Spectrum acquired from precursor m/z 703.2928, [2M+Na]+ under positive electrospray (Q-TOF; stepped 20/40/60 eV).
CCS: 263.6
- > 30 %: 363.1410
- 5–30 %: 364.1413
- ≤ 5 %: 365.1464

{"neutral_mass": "340.1511", "formula": "C16H19F3N4O"}
